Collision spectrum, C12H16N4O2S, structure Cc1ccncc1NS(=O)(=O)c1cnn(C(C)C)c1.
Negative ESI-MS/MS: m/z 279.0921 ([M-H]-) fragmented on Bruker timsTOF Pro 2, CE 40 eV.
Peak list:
+++ (above 30% of base peak): [109.077 [C6H9N2-]]
++ (5-30%): [173.039 [C6H9N2O2S-], 106.054 [C6H6N2-]]
+ (below 5%): [67.031 [C3H3N2-], 130.992 [C3H3N2O2S-]]
Collision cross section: 165.1
